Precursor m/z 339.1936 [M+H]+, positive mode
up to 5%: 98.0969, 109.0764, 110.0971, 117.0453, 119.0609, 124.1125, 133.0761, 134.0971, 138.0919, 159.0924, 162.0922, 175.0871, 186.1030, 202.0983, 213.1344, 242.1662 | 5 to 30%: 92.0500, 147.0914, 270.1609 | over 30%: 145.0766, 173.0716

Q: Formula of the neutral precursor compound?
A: C18H22N6O
Q: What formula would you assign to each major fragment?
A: 270.1609 C16H20N3O+; 173.0716 C10H9N2O+; 147.0914 C9H11N2+; 145.0766 C9H9N2+; 98.0969 C6H12N+
Q: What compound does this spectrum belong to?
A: 6-methyl-2-({4-[(1H-1,2,3-triazol-1-yl)methyl]piperidin-1-yl}methyl)-4H-pyrido[1,2-a]pyrimidin-4-one
Q: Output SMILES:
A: Cc1cccc2nc(CN3CCC(Cn4ccnn4)CC3)cc(=O)n12
Q: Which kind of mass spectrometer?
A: Bruker timsTOF Pro 2
Q: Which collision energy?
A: 40 eV
Q: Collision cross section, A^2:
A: 177.5
